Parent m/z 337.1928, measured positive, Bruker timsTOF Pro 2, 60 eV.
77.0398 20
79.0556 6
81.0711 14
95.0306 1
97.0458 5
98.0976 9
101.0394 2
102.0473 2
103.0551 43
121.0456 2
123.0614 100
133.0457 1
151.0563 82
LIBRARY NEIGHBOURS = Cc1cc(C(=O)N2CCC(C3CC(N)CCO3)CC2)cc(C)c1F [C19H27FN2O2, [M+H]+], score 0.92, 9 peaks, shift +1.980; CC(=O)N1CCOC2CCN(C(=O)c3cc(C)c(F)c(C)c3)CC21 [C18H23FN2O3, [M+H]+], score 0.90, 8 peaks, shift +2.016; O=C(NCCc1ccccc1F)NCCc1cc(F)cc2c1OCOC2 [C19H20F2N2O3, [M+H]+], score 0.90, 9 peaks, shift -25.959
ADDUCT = [M+H]+
FORMULA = C18H25FN2O3
RDBE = 7
SMILES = CC(=O)NC1CCC(NCCc2cc(F)cc3c2OCOC3)CC1
